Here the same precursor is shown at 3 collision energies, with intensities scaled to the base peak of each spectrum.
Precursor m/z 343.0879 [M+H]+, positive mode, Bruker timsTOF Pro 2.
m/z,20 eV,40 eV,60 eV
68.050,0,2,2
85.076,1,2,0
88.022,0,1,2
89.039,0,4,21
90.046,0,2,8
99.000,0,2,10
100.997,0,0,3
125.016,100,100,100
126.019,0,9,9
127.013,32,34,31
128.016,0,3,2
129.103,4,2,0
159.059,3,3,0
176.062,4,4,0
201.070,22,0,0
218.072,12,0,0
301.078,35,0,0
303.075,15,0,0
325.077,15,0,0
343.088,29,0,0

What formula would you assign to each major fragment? 325.077 C15H18ClN2O2S+, 301.078 C13H18ClN2O2S+, 125.016 C7H6Cl+, 89.039 C7H5+. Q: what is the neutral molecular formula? C15H19ClN2O3S. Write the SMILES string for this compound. CC(=O)N1CCN(C(=O)CS(=O)Cc2ccccc2Cl)CC1. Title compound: 1-(4-acetylpiperazin-1-yl)-2-[(2-chlorophenyl)methanesulfinyl]ethan-1-one.
